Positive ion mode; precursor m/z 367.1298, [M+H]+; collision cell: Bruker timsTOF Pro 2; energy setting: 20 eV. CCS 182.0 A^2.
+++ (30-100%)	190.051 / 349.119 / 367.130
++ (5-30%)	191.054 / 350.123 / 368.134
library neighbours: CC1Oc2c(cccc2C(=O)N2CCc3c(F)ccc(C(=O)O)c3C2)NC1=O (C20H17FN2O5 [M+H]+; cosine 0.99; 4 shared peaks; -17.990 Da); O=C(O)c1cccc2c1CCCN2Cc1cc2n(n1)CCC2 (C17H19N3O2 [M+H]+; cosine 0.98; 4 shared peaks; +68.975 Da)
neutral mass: 366.1216
formula: C20H18N2O5
fragments: 349.119 C20H17N2O4+, 190.051 C10H8NO3+
smiles: CC1Oc2c(cccc2C(=O)N2CCc3cccc(C(=O)O)c3C2)NC1=O
